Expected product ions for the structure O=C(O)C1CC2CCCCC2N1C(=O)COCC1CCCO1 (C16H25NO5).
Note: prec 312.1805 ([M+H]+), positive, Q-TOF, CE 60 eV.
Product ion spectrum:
mz_values: [124.113, 81.071, 85.066, 79.056, 95.087, 107.087, 91.056, 67.056]
intensity_values: [100, 36, 23, 19, 9, 8, 7, 6]
label: ["C8H14N+", "C6H9+", "C5H9O+", "C6H7+", "C7H11+", "C8H11+", "C7H7+", "C5H7+"]
